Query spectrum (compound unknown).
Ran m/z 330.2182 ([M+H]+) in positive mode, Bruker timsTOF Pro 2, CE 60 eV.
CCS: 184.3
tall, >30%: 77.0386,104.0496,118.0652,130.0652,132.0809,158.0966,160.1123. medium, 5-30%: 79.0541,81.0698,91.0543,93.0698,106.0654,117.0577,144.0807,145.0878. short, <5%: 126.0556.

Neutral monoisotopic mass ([M+H]+): 330.2182 - 1.0073 = 329.2109 Da
Taking C19H27N3O2 from the 20 candidates at 10 ppm (+1.8 ppm error, RDBE 8).
Peak-by-peak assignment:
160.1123 C11H14N+, loss of C8H14N2O2
158.0966 C11H12N+, loss of C8H16N2O2
132.0809 C9H10N+, loss of C10H18N2O2
130.0652 C9H8N+, loss of C10H20N2O2
118.0652 C8H8N+, loss of C11H20N2O2
106.0654 C7H8N+, loss of C12H20N2O2
104.0496 C7H6N+, loss of C12H22N2O2
91.0543 C7H7+, loss of C12H21N3O2
77.0386 C6H5+, loss of C13H23N3O2; phenyl
Assigned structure O=C(NC1CCCN(c2ccccc2)C1)N1CCC2(CCOC2)C1; molecular formula C19H27N3O2.
